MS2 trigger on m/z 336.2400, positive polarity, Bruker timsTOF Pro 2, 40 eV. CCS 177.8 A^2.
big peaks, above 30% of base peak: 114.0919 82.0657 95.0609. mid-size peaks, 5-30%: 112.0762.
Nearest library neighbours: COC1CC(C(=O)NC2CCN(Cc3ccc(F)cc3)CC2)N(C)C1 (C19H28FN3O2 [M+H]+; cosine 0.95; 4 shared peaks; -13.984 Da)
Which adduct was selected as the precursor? [M+H]+
Top-ranked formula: C17H29N5O2
Peak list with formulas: 114.0919 C6H12NO+, 95.0609 C5H7N2+, 82.0657 C5H8N+
Write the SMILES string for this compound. COC1CC(C(=O)N2CCCN(Cc3cnn(C)c3)CC2)N(C)C1
